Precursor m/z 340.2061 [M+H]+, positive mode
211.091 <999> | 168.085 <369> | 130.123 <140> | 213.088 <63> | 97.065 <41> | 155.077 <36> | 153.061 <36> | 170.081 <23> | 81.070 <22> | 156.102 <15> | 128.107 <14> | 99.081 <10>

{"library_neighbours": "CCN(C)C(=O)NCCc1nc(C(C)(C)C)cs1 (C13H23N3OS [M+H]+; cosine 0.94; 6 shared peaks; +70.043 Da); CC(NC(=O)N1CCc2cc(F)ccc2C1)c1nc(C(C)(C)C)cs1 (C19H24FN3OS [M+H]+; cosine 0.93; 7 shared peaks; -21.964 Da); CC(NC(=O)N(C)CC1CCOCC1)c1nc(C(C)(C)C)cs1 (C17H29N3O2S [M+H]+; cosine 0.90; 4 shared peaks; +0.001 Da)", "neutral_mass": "339.1980", "formula": "C17H29N3O2S", "fragments": "211.091 C10H15N2OS+, 168.085 C9H14NS+, 155.077 C8H13NS+, 153.061 C8H11NS+, 130.123 C7H16NO+, 97.065 C6H9O+", "smiles": "CN(CC1CCCCO1)C(=O)NCCc1nc(C(C)(C)C)cs1", "name": "3-[2-(4-tert-butyl-1,3-thiazol-2-yl)ethyl]-1-methyl-1-[(oxan-2-yl)methyl]urea", "instrument": "Bruker timsTOF Pro 2", "collision_energy": "40 eV", "ccs": "184.0"}
